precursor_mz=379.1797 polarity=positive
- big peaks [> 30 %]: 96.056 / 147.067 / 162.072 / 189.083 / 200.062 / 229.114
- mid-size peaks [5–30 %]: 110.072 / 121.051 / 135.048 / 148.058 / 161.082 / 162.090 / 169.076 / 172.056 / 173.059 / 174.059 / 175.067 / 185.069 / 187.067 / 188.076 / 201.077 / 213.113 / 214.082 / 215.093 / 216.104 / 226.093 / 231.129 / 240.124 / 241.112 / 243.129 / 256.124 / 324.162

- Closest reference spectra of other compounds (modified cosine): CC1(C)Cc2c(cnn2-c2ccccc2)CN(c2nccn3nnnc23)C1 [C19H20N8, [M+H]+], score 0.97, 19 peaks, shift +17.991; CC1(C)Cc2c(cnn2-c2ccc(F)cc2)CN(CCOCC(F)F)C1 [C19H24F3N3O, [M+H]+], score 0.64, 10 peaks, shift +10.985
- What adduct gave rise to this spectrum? [M+H]+
- Best-fit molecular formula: C19H19FN8
- Interpreted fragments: 229.114 C14H14FN2+, 200.062 C11H7FN3+, 189.083 C11H10FN2+, 174.059 C10H7FN2+, 172.056 C11H7FN+
- Substructure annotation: benzene ring, pyrazole, aryl fluoride
- What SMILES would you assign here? CC1(C)Cc2c(cnn2-c2ccc(F)cc2)CN(c2nccn3nnnc23)C1
- Which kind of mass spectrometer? Bruker timsTOF Pro 2
- Collision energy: 40 eV
- Collision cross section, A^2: 188.7
